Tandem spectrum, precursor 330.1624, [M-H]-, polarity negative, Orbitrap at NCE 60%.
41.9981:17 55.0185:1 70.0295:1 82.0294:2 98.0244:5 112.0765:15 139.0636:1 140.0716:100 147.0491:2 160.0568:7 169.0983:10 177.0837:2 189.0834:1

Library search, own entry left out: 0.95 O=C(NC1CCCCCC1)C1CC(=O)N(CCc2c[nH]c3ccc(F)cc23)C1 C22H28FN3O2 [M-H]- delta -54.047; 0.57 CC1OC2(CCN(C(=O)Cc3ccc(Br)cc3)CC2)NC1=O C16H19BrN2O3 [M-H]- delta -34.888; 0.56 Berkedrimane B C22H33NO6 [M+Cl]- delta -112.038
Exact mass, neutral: 331.1696
Formula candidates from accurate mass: C18H22FN3O2 (+0.2 ppm), C10H26FN5O4S (+2.2 ppm), C15H23F2N3O3 (-3.2 ppm), C13H22F5N3O (+4.1 ppm); 17 CHNOPSFCl formulas within 5 ppm
So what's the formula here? C18H22FN3O2
What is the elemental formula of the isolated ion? C18H21FN3O2-
Groups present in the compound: amide; lactam; benzene ring; indole; aryl fluoride
Structure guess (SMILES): CC(C)NC(=O)C1CC(=O)N(CCc2c[nH]c3ccc(F)cc23)C1
